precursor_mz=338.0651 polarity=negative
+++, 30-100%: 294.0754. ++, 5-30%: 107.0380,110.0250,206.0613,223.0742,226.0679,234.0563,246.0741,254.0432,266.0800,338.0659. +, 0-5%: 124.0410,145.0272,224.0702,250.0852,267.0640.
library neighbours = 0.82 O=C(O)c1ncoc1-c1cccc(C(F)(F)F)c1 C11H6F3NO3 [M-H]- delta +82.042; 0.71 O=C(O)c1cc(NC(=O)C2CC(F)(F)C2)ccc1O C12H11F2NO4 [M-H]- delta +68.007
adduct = [M-H]-
formula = C16H12F3NO4
precursor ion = C16H11F3NO4-
fragments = 294.0754 C15H11F3NO2-, 266.0800 C14H11F3NO-, 107.0380 C6H5NO-
name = 5-({2-[2-(trifluoromethyl)phenyl]cyclopropyl}carbamoyl)furan-3-carboxylic acid
smiles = FC(F)(F)c1ccccc1C1CC1NC(=O)c1cc(C(=O)O)co1
instrument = Bruker timsTOF Pro 2
collision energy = 20 eV
ccs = 186.3
